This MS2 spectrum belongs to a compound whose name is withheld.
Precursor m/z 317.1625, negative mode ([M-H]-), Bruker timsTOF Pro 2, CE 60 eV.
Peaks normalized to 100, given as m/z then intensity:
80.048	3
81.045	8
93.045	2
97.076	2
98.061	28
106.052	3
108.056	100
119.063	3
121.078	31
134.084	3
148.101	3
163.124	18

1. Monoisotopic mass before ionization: 318.1692
2. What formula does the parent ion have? C16H21N4O3-
3. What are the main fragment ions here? 148.101 C9H12N2-; 121.078 C7H9N2-; 108.056 C5H6N3-; 98.061 C5H8NO-
4. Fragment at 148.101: C9H12N2-
5. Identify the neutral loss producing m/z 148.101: C7H9N2O3
6. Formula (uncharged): C16H22N4O3
7. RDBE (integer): 8
8. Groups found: carboxylic acid, amide
9. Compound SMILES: O=C(CC1CC1)NC1CC(C(=O)O)CC1n1cc(C2CC2)nn1
